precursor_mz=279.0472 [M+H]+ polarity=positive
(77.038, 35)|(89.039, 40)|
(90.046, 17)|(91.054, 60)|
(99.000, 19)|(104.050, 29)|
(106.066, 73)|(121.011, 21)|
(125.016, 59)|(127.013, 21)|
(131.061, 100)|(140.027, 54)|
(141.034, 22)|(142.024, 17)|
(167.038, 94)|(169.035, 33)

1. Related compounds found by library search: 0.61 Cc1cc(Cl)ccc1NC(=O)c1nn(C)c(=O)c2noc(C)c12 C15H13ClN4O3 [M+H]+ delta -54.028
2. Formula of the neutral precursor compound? C12H11ClN4S
3. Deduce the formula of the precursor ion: C12H12ClN4S+
4. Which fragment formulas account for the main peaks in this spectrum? 125.016 C7H6Cl+; 91.054 C7H7+; 90.046 C7H6+; 89.039 C7H5+; 77.038 C6H5+
5. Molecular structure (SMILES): Cc1ccc(-n2cnnc2SCCC#N)cc1Cl
6. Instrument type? Bruker timsTOF Pro 2
7. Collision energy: 60 eV
8. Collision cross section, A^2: 159.6
